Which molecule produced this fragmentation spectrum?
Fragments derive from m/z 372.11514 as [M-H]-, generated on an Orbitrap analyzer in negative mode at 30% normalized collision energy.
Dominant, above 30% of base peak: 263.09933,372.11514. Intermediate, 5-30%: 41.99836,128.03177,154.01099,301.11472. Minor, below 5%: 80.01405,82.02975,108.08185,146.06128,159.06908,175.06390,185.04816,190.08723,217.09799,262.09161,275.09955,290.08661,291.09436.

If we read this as [M-H]-, the neutral should be 372.11514 + 1.0073 = 373.1224 Da.
Within 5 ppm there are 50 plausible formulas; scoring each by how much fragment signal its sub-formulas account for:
C12H14F3N9O2 +0.4 ppm, 100%
C13H19N5O8 -2.5 ppm, 100%
C9H15F4N9O3 -2.6 ppm, 100%
C19H17F2N3O3 -3.7 ppm, 100%
Coverage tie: C19H17F2N3O3 and C13H19N5O8. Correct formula C19H17F2N3O3, mass error -3.7 ppm, RDBE 12.
Identify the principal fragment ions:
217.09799 C12H13N2O2-, loss of C7H3F2NO
154.01099 C7H2F2NO-, loss of C12H14N2O2
128.03177 C6H4F2N-, loss of C13H12N2O3
41.99836 CNO-, loss of C18H16F2N2O2; cyanate
The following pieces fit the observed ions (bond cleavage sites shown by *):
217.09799 *c1c(C)c(C(=O)C(=O)NCC#C)c(C)n1C
154.01099 *C(=O)Nc1ccc(F)c(F)c1
128.03177 *Nc1ccc(F)c(F)c1
Annotated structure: GLP-26 (C19H17F2N3O3), c1(NC(=O)c2c(C)c(C(=O)C(=O)NCC#C)c(C)n2C)ccc(F)c(F)c1
